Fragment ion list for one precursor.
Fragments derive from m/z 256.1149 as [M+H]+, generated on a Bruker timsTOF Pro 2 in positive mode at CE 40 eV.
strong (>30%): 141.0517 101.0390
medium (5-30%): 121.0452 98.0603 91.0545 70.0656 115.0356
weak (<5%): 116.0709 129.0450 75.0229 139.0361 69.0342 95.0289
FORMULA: C13H15F2NO2
SMILES: C(=O)(O)C1CCN(C(C)c2ccc(F)c(F)c2)C1
